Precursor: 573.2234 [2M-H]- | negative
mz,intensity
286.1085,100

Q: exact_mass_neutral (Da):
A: 287.1158
Q: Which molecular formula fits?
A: C16H17NO4
Q: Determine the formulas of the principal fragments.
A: 286.1085 C16H16NO4-
Q: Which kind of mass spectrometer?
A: Bruker timsTOF Pro 2
Q: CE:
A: 20 eV
Q: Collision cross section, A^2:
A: 233.5
